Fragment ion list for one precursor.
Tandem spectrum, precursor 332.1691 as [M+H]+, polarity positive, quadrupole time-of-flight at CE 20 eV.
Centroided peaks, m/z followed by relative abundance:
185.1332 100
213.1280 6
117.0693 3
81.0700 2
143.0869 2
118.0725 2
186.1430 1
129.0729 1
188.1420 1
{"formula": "C19H25NO2S", "smiles": "C1C2CCC(C2)C1(Cc1ccccc1)C(=O)N1CCS(=O)CC1"}
